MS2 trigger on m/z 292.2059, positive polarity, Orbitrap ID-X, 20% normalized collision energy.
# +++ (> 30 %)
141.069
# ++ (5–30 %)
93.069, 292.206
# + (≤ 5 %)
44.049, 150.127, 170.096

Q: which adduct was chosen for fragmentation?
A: [M+H]+
Q: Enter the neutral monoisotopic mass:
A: 291.1987
Q: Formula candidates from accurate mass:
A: C21H25N (-0.3 ppm), C11H23F2N7 (+1.1 ppm), C13H29N3O2S (+2.0 ppm); 4 CHNOPSFCl formulas within 5 ppm
Q: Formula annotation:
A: C21H25N
Q: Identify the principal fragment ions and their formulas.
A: 170.096 C12H12N+, 141.069 C11H9+, 93.069 C7H9+, 44.049 C2H6N+
Q: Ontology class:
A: Naphthalenes
Q: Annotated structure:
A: CN(CC=CC#CC(C)(C)C)Cc1cccc2ccccc12
Q: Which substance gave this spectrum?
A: terbinafine
